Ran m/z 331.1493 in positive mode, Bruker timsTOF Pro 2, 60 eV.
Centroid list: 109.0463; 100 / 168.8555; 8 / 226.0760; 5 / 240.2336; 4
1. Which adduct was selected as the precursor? [M+NH4]+
2. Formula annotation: C15H20FNO3S
3. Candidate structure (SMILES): C1COCC1CN(C1CC1)S(=O)(=O)c1ccc(F)c(C)c1
